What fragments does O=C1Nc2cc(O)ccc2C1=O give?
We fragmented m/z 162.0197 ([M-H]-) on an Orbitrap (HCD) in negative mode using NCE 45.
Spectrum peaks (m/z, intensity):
65.9979 100
90.0342 27
134.0240 41
162.0187 12
